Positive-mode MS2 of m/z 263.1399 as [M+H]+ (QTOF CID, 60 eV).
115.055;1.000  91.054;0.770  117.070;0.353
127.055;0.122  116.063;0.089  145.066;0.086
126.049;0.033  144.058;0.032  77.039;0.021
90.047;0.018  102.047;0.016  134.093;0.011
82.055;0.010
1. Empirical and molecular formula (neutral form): C14H18N2O3
2. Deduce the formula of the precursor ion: C14H19N2O3+
3. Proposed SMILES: CC(CO)NC(=O)NC(C)c1cc2ccccc2o1
